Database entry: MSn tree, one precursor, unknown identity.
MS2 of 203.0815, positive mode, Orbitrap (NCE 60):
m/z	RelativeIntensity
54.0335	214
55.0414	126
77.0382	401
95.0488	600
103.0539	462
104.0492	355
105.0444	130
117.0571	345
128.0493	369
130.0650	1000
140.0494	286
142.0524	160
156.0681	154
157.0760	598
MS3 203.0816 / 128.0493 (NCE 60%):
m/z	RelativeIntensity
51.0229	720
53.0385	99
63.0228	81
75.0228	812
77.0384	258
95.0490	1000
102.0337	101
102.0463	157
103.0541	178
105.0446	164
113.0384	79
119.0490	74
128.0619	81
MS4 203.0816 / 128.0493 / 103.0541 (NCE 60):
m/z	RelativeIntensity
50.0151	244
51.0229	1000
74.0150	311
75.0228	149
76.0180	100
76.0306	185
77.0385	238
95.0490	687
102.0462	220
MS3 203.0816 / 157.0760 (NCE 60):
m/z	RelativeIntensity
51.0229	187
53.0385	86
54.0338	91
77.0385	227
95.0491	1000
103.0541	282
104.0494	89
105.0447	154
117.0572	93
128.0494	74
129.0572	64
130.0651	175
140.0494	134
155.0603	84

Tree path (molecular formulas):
C11H11N2O2+, minus C2H5NO2 gives C9H6N+
C11H11N2O2+, minus CH2O2 gives C10H9N2+
{"adduct": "[M+H]+", "formula": "C11H10N2O2", "smiles": "O=C(O)Cc1cnn(-c2ccccc2)c1"}
